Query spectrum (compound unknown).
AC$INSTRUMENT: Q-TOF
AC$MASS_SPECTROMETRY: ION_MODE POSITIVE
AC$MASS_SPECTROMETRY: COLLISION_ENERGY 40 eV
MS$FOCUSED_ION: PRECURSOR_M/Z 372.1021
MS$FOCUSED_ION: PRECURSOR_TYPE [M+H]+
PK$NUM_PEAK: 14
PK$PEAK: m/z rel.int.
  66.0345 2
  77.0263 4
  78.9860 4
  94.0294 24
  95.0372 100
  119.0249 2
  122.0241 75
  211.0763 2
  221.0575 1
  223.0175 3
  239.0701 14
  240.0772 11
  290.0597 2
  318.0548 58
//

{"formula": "C18H17N3O4S", "smiles": "CS(=O)(=O)c1ccc(-c2noc(-c3ccnc(OC4CCC4)c3)n2)cc1", "name": "2-cyclobutoxy-4-[3-(4-methanesulfonylphenyl)-1,2,4-oxadiazol-5-yl]pyridine"}
